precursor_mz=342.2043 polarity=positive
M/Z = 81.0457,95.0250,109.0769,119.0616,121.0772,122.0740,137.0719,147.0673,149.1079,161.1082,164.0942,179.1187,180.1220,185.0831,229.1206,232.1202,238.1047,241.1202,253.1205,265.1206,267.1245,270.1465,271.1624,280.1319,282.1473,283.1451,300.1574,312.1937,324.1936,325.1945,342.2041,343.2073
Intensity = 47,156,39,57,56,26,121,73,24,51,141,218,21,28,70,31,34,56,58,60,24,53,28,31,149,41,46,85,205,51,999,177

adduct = [M+H]+
formula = C17H23N7O
precursor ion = C17H24N7O+
groups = pyrazole; pyrimidine
name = 1,6-dimethyl-N-[(2S,3S)-2-[1-(propan-2-yl)-1H-pyrazol-5-yl]oxolan-3-yl]-1H-pyrazolo[3,4-d]pyrimidin-4-amine
smiles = N(c1nc(C)nc2c1cnn2C)C1CCOC1c1ccnn1C(C)C
instrument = Bruker timsTOF Pro 2
collision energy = stepped 20/40/60 eV
ccs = 184.6
